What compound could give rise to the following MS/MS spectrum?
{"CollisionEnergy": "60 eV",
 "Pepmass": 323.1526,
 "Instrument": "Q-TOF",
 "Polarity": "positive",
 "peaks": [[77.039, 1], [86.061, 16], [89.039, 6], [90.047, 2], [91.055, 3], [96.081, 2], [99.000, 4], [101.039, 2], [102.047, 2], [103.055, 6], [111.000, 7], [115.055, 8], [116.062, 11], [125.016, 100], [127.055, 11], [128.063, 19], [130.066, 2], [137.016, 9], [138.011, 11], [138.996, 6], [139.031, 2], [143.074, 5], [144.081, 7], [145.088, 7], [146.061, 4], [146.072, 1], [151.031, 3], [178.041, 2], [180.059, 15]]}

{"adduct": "[M+H]+", "formula": "C17H23ClN2O2", "name": "rac-(2R,3R)-2-(4-chlorophenyl)-N-(3,3-dimethylcyclobutyl)-3-hydroxypyrrolidine-1-carboxamide", "smiles": "C1CN(C(=O)NC2CC(C)(C)C2)C(c2ccc(Cl)cc2)C1O"}
